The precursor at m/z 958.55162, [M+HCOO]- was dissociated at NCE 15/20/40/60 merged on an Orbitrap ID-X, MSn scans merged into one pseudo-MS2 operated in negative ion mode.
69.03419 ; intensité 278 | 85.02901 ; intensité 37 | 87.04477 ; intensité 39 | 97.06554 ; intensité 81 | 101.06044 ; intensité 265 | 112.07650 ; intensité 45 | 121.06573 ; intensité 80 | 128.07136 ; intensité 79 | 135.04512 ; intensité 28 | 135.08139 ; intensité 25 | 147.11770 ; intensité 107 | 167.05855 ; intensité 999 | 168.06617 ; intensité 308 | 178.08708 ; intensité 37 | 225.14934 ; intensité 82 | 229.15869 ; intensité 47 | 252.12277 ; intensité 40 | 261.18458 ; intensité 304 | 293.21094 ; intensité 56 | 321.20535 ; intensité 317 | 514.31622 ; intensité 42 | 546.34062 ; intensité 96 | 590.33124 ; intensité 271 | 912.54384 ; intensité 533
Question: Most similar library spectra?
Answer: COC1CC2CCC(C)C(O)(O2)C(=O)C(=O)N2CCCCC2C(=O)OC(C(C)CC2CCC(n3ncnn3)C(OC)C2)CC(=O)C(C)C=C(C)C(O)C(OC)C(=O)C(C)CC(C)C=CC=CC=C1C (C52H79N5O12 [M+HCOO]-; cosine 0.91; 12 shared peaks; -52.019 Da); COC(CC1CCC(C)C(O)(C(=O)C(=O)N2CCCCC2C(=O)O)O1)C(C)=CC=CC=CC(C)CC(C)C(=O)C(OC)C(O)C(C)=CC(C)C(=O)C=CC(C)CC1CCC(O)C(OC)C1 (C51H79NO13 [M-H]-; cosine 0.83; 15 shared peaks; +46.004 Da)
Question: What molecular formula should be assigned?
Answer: C51H79NO13
Question: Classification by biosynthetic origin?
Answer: Polyketides; Macrolides
Question: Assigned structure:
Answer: COC1CC2CCC(C)C(O)(O2)C(=O)C(=O)N2CCCCC2C(=O)OC(C(C)CC2CCC(O)C(OC)C2)CC(=O)C(C)C=C(C)C(O)C(OC)C(=O)C(C)CC(C)C=CC=CC=C1C
Question: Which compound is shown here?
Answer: Rapamycin
Question: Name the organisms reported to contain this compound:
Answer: Streptomyces hygroscopicus, Streptomyces rapamycinicus, Streptomyces iranensis
